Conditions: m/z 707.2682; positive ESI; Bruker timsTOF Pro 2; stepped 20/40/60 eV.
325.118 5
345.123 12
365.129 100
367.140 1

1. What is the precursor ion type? [2M+Na]+
2. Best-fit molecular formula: C16H20F2N2O4
